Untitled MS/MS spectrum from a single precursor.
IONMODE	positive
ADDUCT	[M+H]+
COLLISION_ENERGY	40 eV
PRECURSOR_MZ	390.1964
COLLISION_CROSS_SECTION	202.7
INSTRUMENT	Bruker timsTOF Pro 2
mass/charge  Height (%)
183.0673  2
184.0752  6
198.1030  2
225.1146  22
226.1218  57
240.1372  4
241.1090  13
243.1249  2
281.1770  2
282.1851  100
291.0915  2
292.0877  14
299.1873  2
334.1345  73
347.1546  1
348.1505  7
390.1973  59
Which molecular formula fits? C19H27N5O2S. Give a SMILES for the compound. CCCCn1c(-c2cnn(CCC)c2)nc2cc(S(=O)(=O)N(C)C)ccc21.
